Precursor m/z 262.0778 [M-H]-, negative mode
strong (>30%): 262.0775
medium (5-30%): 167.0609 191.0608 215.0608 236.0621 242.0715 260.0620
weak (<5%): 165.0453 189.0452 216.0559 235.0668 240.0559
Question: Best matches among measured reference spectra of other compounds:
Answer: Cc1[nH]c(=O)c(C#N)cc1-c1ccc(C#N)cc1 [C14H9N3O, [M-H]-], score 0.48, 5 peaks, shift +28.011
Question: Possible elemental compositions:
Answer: C6H8F3N9 (-1.5 ppm), C6H16F2N3O4P (+1.6 ppm), C9H18N3O2PS (-2.5 ppm), C16H10FN3 (-3.0 ppm), C10H18ClN3OS (-3.2 ppm); 10 CHNOPSFCl formulas within 5 ppm
Question: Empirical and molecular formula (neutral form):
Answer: C16H10FN3
Question: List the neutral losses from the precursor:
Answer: FH (hydrogen fluoride) to 242.0715
Question: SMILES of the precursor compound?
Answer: c1cc(-c2ccc(F)nc2)cc2[nH]c3ccncc3c12
Question: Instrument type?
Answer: Orbitrap ID-X, MSn scans merged into one pseudo-MS2
Question: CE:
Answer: NCE 20/40/60/75 merged
